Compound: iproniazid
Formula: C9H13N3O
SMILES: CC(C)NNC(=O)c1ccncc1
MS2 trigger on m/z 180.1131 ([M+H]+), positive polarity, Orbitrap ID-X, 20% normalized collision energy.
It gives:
80.0491 5 C5H6N+
106.0285 3 C6H4NO+
109.0520 2
120.0554 3 C6H6N3+
121.0394 27 C6H5N2O+
123.0550 3 C6H7N2O+
137.0582 6 C6H7N3O+
138.0660 100 C6H8N3O+
180.1132 30 C9H14N3O+
